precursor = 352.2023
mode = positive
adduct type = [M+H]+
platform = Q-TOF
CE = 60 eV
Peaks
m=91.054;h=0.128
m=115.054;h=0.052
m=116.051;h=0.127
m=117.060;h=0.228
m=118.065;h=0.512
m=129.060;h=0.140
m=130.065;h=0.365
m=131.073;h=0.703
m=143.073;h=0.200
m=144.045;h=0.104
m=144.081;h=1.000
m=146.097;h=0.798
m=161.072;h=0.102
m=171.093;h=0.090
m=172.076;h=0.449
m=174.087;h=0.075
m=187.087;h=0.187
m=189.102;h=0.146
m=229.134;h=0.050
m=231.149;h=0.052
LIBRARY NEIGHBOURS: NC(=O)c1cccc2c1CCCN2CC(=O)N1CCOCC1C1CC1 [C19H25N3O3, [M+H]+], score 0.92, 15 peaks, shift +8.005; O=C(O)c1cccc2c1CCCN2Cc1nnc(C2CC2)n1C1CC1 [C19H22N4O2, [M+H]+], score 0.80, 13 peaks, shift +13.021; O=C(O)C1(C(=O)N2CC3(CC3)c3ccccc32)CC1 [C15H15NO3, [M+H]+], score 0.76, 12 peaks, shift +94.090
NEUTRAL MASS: 351.1947
CANDIDATE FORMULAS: C21H25N3O2 (+1.0 ppm), C11H23F2N9O2 (+2.1 ppm), C11H26FN9OS (-4.2 ppm), C14H30FN5S2 (+6.7 ppm), C17H21N9 (+8.6 ppm); 31 CHNOPSFCl formulas within 10 ppm
FORMULA: C21H25N3O2
FRAGMENTS: 146.097 C10H12N+; 144.081 C10H10N+; 131.073 C9H9N+
DIAGNOSTIC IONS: 91.054 = benzyl/tropylium
SMILES: CC(C)NC(=O)c1cccc2c1CCCN2CC(=O)Nc1ccccc1
NAME: 1-[(phenylcarbamoyl)methyl]-N-(propan-2-yl)-1,2,3,4-tetrahydroquinoline-5-carboxamide
